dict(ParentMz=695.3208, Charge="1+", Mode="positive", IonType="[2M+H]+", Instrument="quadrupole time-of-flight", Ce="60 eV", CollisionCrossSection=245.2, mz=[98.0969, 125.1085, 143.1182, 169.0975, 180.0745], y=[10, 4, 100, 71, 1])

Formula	C14H20F3N5O2
Fragments	169.0975 C8H13N2O2+; 143.1182 C7H15N2O+; 125.1085 C7H13N2+; 98.0969 C6H12N+
Smiles	CCN1CCCC(NC(=O)Nc2cnn(CC)c2C(F)(F)F)C1=O
